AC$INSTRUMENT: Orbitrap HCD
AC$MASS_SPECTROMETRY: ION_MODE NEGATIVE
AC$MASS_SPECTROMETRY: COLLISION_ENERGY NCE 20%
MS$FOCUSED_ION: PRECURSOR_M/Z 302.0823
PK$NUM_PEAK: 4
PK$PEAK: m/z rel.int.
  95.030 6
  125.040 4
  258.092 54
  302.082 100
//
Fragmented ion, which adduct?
[M-H]-
Molecular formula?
C16H14FNO4
Structure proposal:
COc1ccc(F)cc1C(=O)NCc1ccc(C(=O)O)cc1
